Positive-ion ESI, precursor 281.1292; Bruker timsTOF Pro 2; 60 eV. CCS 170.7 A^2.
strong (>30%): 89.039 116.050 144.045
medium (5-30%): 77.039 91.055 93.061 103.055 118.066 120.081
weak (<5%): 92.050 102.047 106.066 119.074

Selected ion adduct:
[M+H]+
Which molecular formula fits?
C17H16N2O2
Proposed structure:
O=C(Nc1ccc(CCO)cc1)c1c[nH]c2ccccc12
What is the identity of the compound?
N-[4-(2-hydroxyethyl)phenyl]-1H-indole-3-carboxamide
